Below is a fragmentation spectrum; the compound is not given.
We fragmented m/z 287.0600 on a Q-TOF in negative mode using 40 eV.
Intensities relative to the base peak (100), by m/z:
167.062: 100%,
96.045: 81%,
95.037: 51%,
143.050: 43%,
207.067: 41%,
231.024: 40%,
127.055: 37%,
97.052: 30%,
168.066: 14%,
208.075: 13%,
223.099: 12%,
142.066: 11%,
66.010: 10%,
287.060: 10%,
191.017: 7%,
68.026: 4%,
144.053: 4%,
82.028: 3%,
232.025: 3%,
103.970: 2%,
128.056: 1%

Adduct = [M-H]-
Neutral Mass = 288.0681
Formula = C13H12N4O2S
Groups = aniline nitrogen, sulfonamide, benzene ring
Smiles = Cn1ncnc1NS(=O)(=O)c1cccc2ccccc12
